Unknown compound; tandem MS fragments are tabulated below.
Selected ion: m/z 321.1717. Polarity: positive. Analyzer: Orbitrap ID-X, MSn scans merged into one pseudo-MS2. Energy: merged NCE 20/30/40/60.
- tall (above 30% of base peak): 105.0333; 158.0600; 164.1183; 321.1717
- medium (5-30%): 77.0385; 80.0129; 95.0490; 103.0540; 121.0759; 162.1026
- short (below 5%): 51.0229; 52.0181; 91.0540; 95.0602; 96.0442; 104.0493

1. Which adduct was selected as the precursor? [M+H]+
2. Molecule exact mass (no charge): 320.1637
3. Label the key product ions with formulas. 164.1183 C9H14N3+; 158.0600 C10H8NO+; 121.0759 C7H9N2+
4. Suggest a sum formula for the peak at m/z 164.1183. C9H14N3+
5. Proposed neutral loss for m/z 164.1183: C10H7NO
6. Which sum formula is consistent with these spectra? C19H20N4O
7. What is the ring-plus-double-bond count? 12
8. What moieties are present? tertiary amine, benzene ring, pyridine, piperazine
9. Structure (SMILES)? c1ccc(-c2oncc2CN2CCN(c3ccccn3)CC2)cc1
10. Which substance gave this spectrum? 1-[(5-PHENYL-1,2-OXAZOL-4-YL)METHYL]-4-(PYRIDIN-2-YL)PIPERAZINE
